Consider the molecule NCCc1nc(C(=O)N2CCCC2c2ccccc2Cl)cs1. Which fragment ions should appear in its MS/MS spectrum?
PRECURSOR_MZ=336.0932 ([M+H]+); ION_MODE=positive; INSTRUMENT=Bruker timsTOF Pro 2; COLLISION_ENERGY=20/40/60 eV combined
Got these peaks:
98.0066 217 C4H4NS+
112.0222 51 C5H6NS+
115.0551 83 C9H7+
125.0162 141 C5H5N2S+
126.0017 999 C5H4NOS+
127.0330 132 C5H7N2S+
128.0628 92 C10H8+
129.0706 300 C10H9+
130.0783 400 C10H10+
138.0017 80 C6H4NOS+
143.0282 60
155.0282 471 C6H7N2OS+
165.0474 291 C8H9N2S+
184.0542 72 C7H10N3OS+
290.0404 32 C15H13ClNOS+
307.0666 412 C15H16ClN2OS+
336.0937 909 C16H19ClN3OS+
CCS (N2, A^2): 174.5
